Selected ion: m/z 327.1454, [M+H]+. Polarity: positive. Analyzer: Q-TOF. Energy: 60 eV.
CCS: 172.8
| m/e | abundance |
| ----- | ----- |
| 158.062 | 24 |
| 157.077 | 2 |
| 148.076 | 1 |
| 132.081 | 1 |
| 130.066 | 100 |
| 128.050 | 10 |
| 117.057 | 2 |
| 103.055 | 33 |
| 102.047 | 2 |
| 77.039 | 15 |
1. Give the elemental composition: C17H18N4O3
2. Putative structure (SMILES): Cn1ccc2c(C(=O)NC3COCC3Oc3cn[nH]c3)cccc21
3. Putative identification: 1-methyl-N-[(3S,4S)-4-(1H-pyrazol-4-yloxy)oxolan-3-yl]-1H-indole-4-carboxamide
